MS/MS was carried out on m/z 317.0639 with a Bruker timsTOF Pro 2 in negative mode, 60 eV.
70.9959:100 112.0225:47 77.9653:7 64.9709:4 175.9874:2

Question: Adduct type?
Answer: [M-H]-
Question: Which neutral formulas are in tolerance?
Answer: C12H18N2O4S2 (+1.2 ppm), C8H14F3N4O4P (+2.2 ppm), C17H12F2O4 (+2.6 ppm); 81 CHNOPSFCl formulas within 10 ppm
Question: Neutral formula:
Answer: C12H18N2O4S2
Question: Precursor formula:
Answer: C12H17N2O4S2-
Question: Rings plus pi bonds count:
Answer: 5
Question: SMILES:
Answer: CCC1C(C(=O)O)CCN1S(=O)(=O)c1sc(C)nc1C
